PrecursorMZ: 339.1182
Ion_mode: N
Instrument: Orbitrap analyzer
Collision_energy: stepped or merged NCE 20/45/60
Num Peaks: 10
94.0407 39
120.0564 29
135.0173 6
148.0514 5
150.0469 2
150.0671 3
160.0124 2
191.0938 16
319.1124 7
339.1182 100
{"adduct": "[M-H]-", "formula": "C14H15F3N6O", "precursor_ion": "C14H14F3N6O-", "smiles": "O=C(C1CCc2n[nH]nc2C1)N1CCn2c(cnc2C(F)(F)F)C1"}
